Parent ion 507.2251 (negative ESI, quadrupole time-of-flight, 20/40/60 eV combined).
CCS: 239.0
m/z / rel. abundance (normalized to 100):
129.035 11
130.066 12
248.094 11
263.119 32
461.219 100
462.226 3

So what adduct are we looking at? [M+HCOO]-. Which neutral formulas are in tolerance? C26H30N4O4 (+0.4 ppm), C21H28F2N8O2 (-7.4 ppm), C17H40Cl2N6O2S (-9.0 ppm); 173 CHNOPSFCl formulas within 10 ppm. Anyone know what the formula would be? C26H30N4O4. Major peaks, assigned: 461.219 C26H29N4O4-, 263.119 C17H15N2O-. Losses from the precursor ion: CH2O2 (formic acid from the adduct) to 461.219. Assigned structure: CCOC(=O)N1CCC(NC(=O)c2cn(Cc3ccccc3)nc2-c2ccc(OC)cc2)CC1.
